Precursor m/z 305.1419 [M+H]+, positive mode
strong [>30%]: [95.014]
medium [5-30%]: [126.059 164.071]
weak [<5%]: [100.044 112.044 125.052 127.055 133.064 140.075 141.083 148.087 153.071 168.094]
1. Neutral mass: 304.1336
2. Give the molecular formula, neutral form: C15H17FN4O2
3. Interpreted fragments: 164.071 C9H10NO2+, 126.059 C6H7FN2+, 95.014 C5H3O2+
4. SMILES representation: CCc1ncnc(N2CCN(C(=O)c3ccco3)CC2)c1F
5. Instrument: Bruker timsTOF Pro 2
6. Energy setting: 60 eV
7. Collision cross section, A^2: 171.4
